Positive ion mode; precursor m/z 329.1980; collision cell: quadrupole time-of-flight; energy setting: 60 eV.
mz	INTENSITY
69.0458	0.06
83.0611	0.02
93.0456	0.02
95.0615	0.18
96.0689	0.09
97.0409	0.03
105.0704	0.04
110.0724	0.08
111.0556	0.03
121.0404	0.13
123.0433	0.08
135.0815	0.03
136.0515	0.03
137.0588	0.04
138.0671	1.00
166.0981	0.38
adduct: [M+H]+
neutral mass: 328.1899
precursor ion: C18H25N4O2+
fragments: 166.0981 C8H12N3O+, 138.0671 C6H8N3O+, 95.0615 C5H7N2+
formula: C18H24N4O2
rdbe: 9
groups: methoxy, urea, benzene ring, pyrazole
smiles: CCn1nc(C)c(NC(=O)N2CCc3c(cccc3OC)C2)c1C
name: N-(1-ethyl-3,5-dimethyl-1H-pyrazol-4-yl)-5-methoxy-1,2,3,4-tetrahydroisoquinoline-2-carboxamide
